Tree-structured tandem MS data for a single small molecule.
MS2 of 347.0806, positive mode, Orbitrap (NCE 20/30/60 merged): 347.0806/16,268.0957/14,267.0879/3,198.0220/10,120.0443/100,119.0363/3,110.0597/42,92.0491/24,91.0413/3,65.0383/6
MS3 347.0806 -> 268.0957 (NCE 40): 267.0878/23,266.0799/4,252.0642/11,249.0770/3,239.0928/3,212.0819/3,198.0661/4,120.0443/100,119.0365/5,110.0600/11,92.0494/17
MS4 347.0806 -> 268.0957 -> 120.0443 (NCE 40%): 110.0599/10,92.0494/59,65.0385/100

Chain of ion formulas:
C15H15N4O4S+ -(CH3O2S)-> C14H12N4O2+ -(C7H6N3O)-> C7H6NO+
adduct: [M+H]+
formula: C15H14N4O4S
smiles: c1nc2onc(C)c2cc1NC(=O)c1cccc(NS(C)(=O)=O)c1
